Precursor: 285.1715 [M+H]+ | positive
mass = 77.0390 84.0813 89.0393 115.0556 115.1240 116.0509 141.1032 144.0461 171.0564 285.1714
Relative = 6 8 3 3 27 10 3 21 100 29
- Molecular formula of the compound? C16H20N4O
- Indicative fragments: 77.0390 = phenyl
- Detected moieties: amide; secondary amine; benzene ring; pyrrolidine; pyrazole
- Molecular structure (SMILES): CNCC1CCN(C(=O)c2c[nH]nc2-c2ccccc2)C1
- MS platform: Bruker timsTOF Pro 2
- CE: stepped 20/40/60 eV
- CCS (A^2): 164.9
